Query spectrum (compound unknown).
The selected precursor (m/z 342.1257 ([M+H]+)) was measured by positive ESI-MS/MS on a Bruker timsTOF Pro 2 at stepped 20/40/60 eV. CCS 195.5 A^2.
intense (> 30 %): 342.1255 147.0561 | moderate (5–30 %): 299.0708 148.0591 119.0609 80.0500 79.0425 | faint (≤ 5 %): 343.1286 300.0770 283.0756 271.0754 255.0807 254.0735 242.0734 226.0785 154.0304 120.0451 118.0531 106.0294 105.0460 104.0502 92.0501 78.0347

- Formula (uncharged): C18H16FN3O3
- What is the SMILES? CCCOc1cc(F)ccc1NC(=O)c1cc(-c2ccncc2)on1
